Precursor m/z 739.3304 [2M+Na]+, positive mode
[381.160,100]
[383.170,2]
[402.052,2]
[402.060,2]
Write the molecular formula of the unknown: C20H23FN2O3
Ion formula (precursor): C40H46F2N4NaO6+
Instrument: Bruker timsTOF Pro 2
Collision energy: 40 eV
Collision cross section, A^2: 250.5
